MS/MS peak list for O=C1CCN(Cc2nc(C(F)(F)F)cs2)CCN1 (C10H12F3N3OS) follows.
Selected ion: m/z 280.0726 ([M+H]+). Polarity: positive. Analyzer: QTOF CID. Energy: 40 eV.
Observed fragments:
|peak_mz|Relative intensity|
|---:|---:|
|85.077|100|
|98.061|30|
|127.087|32|
|133.988|5|
|153.994|12|
|165.994|17|
|209.036|3|
